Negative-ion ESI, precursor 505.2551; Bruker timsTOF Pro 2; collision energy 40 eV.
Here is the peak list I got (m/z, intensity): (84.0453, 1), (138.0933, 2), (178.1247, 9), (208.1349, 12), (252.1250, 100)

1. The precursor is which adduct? [2M-H]-
2. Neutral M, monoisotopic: 253.1314
3. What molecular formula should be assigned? C13H19NO4
4. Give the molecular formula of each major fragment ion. 252.1250 C13H18NO4-, 208.1349 C12H18NO2-, 178.1247 C11H16NO-
5. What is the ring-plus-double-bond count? 5
6. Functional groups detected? carboxylic acid; amide
7. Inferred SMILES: CC1(C)C(NC(=O)C2CC2C(=O)O)C2CCOC21
